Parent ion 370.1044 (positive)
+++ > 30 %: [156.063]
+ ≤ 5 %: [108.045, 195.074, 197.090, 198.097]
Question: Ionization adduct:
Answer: [M+H]+
Question: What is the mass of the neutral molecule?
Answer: 369.0959
Question: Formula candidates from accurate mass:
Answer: C11H20F5N3OS2 (+0.9 ppm), C15H22ClF2NO3S (-1.6 ppm), C16H17F2N3O3S (+3.4 ppm), C13H22Cl2FN5S (+3.9 ppm), C9H20ClF3N5O3P (+7.3 ppm); 120 CHNOPSFCl formulas within 10 ppm
Question: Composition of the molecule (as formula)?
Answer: C16H17F2N3O3S
Question: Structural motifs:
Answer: methoxy; aniline nitrogen; sulfonamide; benzene ring; pyridine; piperazine; aryl fluoride
Question: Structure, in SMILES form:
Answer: COc1ccc(S(=O)(=O)N2CCN(c3cc(F)ccc3F)CC2)cn1
Question: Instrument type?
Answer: Bruker timsTOF Pro 2
Question: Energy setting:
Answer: 40 eV
